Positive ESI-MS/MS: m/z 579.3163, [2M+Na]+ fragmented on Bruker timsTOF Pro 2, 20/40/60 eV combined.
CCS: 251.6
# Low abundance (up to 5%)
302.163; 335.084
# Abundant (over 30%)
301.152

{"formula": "C15H22N2O3", "fragments": "301.152 C15H22N2NaO3+", "groups": "ester, amide, methoxy, aniline nitrogen, benzene ring", "smiles": "COC(=O)CNc1ccc(C(=O)NCC(C)C)cc1C", "name": "methyl 2-({2-methyl-4-[(2-methylpropyl)carbamoyl]phenyl}amino)acetate"}
